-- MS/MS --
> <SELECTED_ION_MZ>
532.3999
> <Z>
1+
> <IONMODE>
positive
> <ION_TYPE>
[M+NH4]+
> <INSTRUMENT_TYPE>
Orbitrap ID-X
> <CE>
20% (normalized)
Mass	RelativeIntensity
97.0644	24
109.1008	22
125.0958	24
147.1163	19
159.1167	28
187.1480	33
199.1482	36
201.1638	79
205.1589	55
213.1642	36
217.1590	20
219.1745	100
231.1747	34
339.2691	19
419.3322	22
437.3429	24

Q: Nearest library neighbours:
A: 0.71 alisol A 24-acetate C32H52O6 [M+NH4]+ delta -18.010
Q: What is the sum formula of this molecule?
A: C32H50O5
Q: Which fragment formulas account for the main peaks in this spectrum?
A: 231.1747 C16H23O+; 219.1745 C15H23O+; 213.1642 C16H21+; 205.1589 C14H21O+; 201.1638 C15H21+; 199.1482 C15H19+; 187.1480 C14H19+; 159.1167 C12H15+
Q: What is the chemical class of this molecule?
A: Triterpenoids
Q: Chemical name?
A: Alisol B 23-acetate
Q: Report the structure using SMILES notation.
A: C(C)(CC(OC(C)=O)C1OC1(C)C)C1=C2CC(O)C3C4(C)CCC(=O)C(C)(C)C4CCC3(C)C2(C)CC1
Q: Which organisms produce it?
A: Alisma plantago-aquatica, Alisma lanceolatum
